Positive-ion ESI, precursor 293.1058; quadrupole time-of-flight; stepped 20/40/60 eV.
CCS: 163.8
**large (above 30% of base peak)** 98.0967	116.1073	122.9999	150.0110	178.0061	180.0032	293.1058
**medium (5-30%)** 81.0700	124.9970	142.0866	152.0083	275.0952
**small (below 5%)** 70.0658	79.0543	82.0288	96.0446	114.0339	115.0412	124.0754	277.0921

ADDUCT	[M+H]+
NEUTRAL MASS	292.0979
FORMULA	C15H17ClN2O2
PRECURSOR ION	C15H18ClN2O2+
SMILES	CC1CCC(O)CN1C(=O)c1[nH]c2ccccc2c1Cl
NAME	rac-(3R,6R)-1-(3-chloro-1H-indole-2-carbonyl)-6-methylpiperidin-3-ol
